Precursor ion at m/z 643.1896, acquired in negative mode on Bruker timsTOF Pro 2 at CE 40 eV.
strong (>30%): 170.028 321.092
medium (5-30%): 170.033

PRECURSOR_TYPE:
[2M-H]-
Top-ranked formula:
C15H18N2O4S
Which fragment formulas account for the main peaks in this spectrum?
321.092 C15H17N2O4S-, 170.028 C7H8NO2S-
Structure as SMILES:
Cc1cc(C(=O)NCCc2ccc(S(N)(=O)=O)cc2)c(C)o1
